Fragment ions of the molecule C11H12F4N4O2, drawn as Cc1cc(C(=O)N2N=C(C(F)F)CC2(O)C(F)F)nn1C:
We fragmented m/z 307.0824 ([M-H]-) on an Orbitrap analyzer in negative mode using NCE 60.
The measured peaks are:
mz:41.9980 int:10 <CNO->, mz:49.0078 int:20, mz:50.0030 int:11 <C3N->, mz:65.9980 int:8, mz:77.0028 int:7, mz:82.0092 int:20, mz:82.9932 int:7, mz:89.9980 int:7 <C5NO->, mz:95.0608 int:6 <C5H7N2->, mz:117.0151 int:19, mz:118.0102 int:10, mz:135.0673 int:6 <C6H7N4->, mz:143.0608 int:9, mz:156.0321 int:15 <C4H4F4N2->, mz:163.0618 int:17, mz:171.0556 int:100 <C5H7F4N2->, mz:187.0505 int:10 <C5H7F4N2O->, mz:219.0690 int:5 <C10H8FN4O->, mz:239.0628 int:32
